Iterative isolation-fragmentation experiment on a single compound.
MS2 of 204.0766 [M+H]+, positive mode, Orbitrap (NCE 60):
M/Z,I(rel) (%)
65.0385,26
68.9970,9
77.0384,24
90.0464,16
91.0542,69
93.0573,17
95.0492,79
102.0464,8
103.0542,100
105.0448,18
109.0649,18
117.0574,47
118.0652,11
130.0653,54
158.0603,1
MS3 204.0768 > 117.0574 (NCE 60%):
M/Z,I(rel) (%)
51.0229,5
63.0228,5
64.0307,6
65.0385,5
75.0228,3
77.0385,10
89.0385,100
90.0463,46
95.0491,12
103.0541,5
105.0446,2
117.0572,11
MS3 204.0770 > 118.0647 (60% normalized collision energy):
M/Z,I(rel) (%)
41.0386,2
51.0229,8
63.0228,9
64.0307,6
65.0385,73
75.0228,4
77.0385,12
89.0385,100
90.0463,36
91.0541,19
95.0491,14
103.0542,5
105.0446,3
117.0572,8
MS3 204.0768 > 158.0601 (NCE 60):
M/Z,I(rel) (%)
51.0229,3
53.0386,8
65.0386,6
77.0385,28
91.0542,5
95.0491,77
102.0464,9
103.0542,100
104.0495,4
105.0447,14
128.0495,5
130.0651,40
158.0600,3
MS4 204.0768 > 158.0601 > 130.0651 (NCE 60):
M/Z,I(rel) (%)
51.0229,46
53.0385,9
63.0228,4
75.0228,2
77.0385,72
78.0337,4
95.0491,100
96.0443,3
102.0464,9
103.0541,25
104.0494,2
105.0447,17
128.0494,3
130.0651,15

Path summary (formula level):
C10H10N3O2+ -(H2N2O)-> C10H8NO+ -(CO)-> C9H8N+
1. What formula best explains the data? C10H9N3O2
2. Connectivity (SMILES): c1ccc(C)cc1-n1cc(C(=O)O)nn1
